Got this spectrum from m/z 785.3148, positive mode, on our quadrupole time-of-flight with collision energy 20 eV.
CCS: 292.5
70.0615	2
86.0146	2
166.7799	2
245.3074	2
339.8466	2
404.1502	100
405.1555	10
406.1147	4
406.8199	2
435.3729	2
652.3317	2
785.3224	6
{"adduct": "[2M+Na]+", "formula": "C20H23N5OS", "smiles": "Cc1nc(-c2cnn(C)c2)sc1C(=O)N1CC(CN)C(c2ccccc2)C1"}
